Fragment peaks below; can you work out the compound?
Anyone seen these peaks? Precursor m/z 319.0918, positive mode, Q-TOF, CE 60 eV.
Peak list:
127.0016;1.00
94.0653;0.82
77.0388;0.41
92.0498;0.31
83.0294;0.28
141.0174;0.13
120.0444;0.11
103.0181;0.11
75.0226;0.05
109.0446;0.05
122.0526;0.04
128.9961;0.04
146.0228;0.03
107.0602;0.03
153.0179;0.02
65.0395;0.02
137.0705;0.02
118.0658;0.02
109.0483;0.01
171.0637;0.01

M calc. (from [M+H]+): 319.0918 - 1.0073 = 318.0845 Da
formula_candidates=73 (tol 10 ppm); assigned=C16H15FN2O2S; error=+2.2 ppm; rdbe=10
Annotated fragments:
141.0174 C7H6FS+, loss of C9H10N2O2
127.0016 C6H4FS+, loss of C10H12N2O2
120.0444 C7H6NO+, loss of C9H10FNOS
103.0181 C7H3O+, loss of C9H13FN2OS
94.0653 C6H8N+, loss of C10H8FNO2S
92.0498 C6H6N+, loss of C10H10FNO2S
77.0388 C6H5+, loss of C10H11FN2O2S; phenyl
Structure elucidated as NC(=O)c1cccc(NC(=O)CCSc2ccc(F)cc2)c1; its formula is C16H15FN2O2S.
